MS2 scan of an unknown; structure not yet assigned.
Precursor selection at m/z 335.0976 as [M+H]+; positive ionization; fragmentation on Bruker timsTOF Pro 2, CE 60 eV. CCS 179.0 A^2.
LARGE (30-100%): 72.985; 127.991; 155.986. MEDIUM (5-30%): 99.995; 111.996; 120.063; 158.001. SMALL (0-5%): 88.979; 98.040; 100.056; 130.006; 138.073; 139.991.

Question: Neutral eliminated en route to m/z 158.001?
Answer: C8H13F2NO
Question: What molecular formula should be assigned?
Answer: C14H17ClF2N2O3
Question: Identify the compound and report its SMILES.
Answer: CC(C)Oc1ncc(C(=O)N2CCC(O)(C(F)F)C2)cc1Cl
